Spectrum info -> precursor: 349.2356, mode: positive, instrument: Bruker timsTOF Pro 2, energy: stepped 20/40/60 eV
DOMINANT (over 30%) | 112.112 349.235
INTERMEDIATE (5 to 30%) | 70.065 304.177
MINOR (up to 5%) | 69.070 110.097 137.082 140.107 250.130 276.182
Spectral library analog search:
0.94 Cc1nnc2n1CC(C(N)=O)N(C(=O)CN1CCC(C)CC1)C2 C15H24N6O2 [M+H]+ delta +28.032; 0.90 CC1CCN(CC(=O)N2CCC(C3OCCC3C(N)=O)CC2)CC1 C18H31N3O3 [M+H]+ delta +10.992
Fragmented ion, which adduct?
[M+H]+
So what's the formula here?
C17H28N6O2
Calculated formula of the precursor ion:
C17H29N6O2+
Annotate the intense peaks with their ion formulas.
304.177 C15H22N5O2+; 112.112 C7H14N+; 70.065 C4H8N+
What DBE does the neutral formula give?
7
In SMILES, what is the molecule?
Cc1nnc2n1CC(C(=O)N(C)C)N(C(=O)CN1CCC(C)CC1)C2
